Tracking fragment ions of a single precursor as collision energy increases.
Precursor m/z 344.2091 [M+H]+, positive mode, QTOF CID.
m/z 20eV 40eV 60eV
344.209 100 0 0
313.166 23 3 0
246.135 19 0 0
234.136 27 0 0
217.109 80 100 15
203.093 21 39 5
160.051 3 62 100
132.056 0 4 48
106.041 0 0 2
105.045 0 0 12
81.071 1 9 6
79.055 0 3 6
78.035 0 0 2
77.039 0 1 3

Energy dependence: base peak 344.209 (C18H26N5O2+) at low CE -> 160.051 (C8H6N3O+) at high CE.
{"fragments": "313.166 C17H21N4O2+; 246.135 C12H16N5O+; 234.136 C11H16N5O+; 217.109 C11H13N4O+; 203.093 C10H11N4O+; 160.051 C8H6N3O+; 132.056 C7H6N3+", "formula": "C18H25N5O2", "smiles": "O1CCC2(CC1)CCN(C(=O)c1cnc3n[nH]c(C)c3c1)CCN2C"}
